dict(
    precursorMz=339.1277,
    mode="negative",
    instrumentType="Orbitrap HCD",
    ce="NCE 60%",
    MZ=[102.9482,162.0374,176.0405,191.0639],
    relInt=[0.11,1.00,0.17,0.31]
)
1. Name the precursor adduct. [M-H]-
2. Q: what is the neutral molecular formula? C18H20N4OS
3. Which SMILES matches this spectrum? Cc1ccc(C)c2sc(N(C)CC(=O)NCc3cccnc3)nc12
